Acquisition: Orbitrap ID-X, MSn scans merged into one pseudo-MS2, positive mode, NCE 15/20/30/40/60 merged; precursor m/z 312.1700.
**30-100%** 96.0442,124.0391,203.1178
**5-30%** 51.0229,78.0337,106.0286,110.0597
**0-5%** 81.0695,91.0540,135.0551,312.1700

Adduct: [M+H]+
Formula: C18H21N3O2
Fragments: 203.1178 C12H15N2O+, 96.0442 C5H6NO+, 78.0337 C5H4N+
Groups: amide; pyridine; piperidine
Smiles: Cc1cc(OCC2CCN(C(=O)c3ccccn3)CC2)ccn1
